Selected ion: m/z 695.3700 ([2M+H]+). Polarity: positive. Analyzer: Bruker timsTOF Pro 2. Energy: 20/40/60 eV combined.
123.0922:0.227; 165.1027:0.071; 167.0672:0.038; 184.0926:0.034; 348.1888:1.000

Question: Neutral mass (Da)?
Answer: 347.1809
Question: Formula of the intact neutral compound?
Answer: C19H23F2N3O
Question: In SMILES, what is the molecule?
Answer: Cc1n[nH]c(C)c1C(C)CC(=O)NCC1(c2c(F)cccc2F)CC1
